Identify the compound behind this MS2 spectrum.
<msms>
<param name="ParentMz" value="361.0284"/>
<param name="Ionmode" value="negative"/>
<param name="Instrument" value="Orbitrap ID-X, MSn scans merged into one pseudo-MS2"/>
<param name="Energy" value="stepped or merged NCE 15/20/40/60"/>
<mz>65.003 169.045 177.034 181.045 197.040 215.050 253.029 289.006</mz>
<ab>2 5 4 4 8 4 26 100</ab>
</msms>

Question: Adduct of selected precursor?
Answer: [M-H]-
Question: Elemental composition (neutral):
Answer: C18H12ClFO5
Question: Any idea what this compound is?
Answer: (R)-2-((4-(2-Chloro-4-fluorophenyl)-2-oxo-2H-chromen-7-yl)oxy)propanoic acid
Question: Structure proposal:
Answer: CC(Oc1ccc2c(-c3ccc(F)cc3Cl)cc(=O)oc2c1)C(=O)O
